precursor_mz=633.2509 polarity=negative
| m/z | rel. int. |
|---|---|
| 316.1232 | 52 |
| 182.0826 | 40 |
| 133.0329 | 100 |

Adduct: [2M-H]-
Formula: C14H23NO5S
Rdbe: 4
Smiles: O=C(O)C1CCCN(C(=O)CCS(=O)(=O)C2CCCC2)C1
Instrument: Bruker timsTOF Pro 2
Collision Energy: 40 eV
Ccs: 237.8
